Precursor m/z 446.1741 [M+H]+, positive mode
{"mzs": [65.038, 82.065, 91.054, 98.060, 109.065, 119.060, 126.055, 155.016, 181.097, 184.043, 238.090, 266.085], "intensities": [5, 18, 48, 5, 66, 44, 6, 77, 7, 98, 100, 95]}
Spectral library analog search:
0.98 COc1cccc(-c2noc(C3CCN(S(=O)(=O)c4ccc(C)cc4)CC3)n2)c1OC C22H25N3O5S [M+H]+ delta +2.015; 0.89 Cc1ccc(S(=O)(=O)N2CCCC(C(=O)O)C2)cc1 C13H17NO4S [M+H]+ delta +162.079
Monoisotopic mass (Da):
445.1671
Give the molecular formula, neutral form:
C22H27N3O5S
Assign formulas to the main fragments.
266.085 C13H16NO3S+; 238.090 C12H16NO2S+; 184.043 C8H10NO2S+; 181.097 C9H13N2O2+; 155.016 C7H7O2S+; 119.060 C7H7N2+; 91.054 C7H7+; 82.065 C5H8N+
How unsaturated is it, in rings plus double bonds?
11
Structure, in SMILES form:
CCOC(=O)Nc1ccc(NC(=O)C2CCN(S(=O)(=O)c3ccc(C)cc3)CC2)cc1
MS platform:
Orbitrap ID-X
CE:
stepped or merged NCE 15/20/30/60
